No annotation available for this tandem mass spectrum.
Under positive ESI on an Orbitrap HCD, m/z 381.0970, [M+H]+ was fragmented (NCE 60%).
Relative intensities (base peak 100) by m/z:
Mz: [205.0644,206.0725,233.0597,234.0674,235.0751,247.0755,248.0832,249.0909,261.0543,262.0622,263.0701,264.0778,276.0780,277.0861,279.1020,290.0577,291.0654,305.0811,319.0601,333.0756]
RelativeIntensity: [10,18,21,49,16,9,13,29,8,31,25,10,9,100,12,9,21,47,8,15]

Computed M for [M+H]+: 381.0970 - 1.0073 = 380.0897
5 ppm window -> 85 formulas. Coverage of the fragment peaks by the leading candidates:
C21H16O7 +0.3 ppm, 100%
C13H17F5O7 +0.7 ppm, 100%
C14H16N6O5S -1.5 ppm, 100%
C13H20N2O9S +2.0 ppm, 100%
Tied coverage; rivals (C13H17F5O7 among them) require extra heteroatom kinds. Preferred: C21H16O7, +0.3 ppm, RDBE 14.
Working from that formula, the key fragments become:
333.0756 C20H13O5+, loss of CH4O2
305.0811 C19H13O4+, loss of C2H4O3
291.0654 C18H11O4+, loss of C3H6O3
277.0861 C18H13O3+, loss of C3H4O4
263.0701 C17H11O3+, loss of C4H6O4
262.0622 C17H10O3+, loss of C4H7O4
249.0909 C17H13O2+, loss of C4H4O5
Biosynthetic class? Shikimates and Phenylpropanoids; Lignans; Arylnaphthalene and aryltetralin lignans
Everything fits Diphyllin, C21H16O7, SMILES c12c(c(O)c3cc(OC)c(OC)cc3c1-c1ccc3c(c1)OCO3)COC2=O.
